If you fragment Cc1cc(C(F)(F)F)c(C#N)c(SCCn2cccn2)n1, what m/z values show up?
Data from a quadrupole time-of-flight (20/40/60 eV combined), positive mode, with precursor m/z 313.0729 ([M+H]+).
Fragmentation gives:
313.0736:43[C13H12F3N4S+] 245.0363:999[C10H8F3N2S+] 219.0205:125[C8H6F3N2S+] 218.0249:42[C9H7F3NS+] 211.0483:29 205.0237:113[C10H6FN2S+] 199.0144:33[C8H5F2N2S+] 187.0483:217[C8H6F3N2+] 185.0310:39[C8H4F3N2+] 165.0265:66[C8H3F2N2+] 155.0421:31 137.0516:33
CCS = 164.3
